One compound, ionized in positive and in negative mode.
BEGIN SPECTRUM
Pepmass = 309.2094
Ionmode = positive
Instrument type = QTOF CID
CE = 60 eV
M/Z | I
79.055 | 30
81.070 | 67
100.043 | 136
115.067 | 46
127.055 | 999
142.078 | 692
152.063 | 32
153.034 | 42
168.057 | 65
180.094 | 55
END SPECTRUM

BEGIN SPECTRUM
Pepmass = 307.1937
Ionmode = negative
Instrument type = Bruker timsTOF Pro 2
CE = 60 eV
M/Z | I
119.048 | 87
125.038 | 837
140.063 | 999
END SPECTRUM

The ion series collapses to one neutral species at 308.2021 from 309.2094 as [M+H]+; 308.2010 from 307.1937 as [M-H]-.
formula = C16H25FN4O
fragments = from the [M-H]- precursor, 140.063 C6H7FN3-
smiles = CCc1ncnc(NC2CCCC(C(=O)NC(C)C)C2)c1F
